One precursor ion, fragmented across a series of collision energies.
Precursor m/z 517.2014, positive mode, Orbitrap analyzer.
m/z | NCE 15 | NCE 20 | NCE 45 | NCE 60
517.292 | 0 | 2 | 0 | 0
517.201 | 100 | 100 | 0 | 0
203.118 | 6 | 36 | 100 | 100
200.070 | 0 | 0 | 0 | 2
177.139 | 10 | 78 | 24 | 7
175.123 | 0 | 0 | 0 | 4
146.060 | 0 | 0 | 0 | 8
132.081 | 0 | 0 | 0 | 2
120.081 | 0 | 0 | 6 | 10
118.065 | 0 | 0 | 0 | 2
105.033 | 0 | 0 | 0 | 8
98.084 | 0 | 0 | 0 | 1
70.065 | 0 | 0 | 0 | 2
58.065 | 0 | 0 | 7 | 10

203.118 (C12H15N2O+) becomes the base peak at high energy, while 517.201 (C27H29N6O3S+) holds that role at low energy.
ADDUCT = [M+H]+
FORMULA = C27H28N6O3S
SMILES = CN1CCN(c2ccc(C(=O)Nc3cc(-c4cccc(NS(=O)(=O)c5ccccc5)c4)[nH]n3)cc2)CC1
NAME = bpr1j-097
